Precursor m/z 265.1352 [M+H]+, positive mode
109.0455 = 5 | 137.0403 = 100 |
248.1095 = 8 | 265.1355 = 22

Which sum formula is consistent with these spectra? C14H17FN2O2
What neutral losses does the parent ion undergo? H3N (ammonia) to 248.1095
Signature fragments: 109.0455 = fluorobenzyl
What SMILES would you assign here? Cc1ccc(F)cc1C(=O)N1CC(C)C(C(N)=O)C1
MS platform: Bruker timsTOF Pro 2
Which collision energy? 20 eV
Collision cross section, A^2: 157.3
